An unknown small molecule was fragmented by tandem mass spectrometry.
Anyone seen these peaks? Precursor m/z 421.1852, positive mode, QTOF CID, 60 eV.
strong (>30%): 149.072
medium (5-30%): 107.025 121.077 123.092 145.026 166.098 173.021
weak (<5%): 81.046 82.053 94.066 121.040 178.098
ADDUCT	[M+H]+
FORMULA	C21H23F3N4O2
SMILES	O=C(NC1CCN(C(=O)c2ccccc2C(F)(F)F)CC1)c1cnc2n1CCCC2
